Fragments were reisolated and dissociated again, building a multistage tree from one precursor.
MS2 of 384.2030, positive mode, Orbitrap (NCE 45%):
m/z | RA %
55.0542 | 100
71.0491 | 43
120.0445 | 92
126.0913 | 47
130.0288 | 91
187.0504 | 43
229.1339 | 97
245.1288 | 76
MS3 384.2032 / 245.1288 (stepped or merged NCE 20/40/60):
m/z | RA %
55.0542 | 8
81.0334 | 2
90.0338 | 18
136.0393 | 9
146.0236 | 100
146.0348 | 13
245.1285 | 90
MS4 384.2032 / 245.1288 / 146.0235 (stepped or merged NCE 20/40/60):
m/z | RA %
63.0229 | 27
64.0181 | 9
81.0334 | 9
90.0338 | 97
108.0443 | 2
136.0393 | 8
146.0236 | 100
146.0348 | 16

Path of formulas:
C20H26N5O3+, minus C6H9N3O gives C14H17N2O2+, minus C6H13N gives C8H4NO2+
1. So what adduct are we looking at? [M+H]+
2. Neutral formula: C20H25N5O3
3. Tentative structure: O=C(Nc1ccc(C(=O)N2CCCCCC2)cc1)c1cn(C2CCOC2)nn1
